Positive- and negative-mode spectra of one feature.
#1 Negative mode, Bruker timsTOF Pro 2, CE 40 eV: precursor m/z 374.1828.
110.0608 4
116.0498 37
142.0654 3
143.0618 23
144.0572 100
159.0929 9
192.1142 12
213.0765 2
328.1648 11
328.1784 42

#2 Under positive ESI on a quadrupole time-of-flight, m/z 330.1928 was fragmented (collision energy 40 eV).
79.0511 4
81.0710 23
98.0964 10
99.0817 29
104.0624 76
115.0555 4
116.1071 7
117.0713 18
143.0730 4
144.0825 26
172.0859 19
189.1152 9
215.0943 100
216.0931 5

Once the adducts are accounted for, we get 329.1846 from 374.1828 as [M+HCOO]-; 329.1855 from 330.1928 as [M+H]+.
Question: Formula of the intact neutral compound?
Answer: C17H23N5O2
Question: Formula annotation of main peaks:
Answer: from the [M+H]+ precursor, 215.0943 C11H11N4O+; 172.0859 C10H10N3+; 104.0624 C8H8+; 99.0817 C6H11O+; 81.0710 C6H9+
Question: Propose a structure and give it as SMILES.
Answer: CC(NC(=O)NCC1(C)CCCO1)c1ccc(-n2ccnn2)cc1
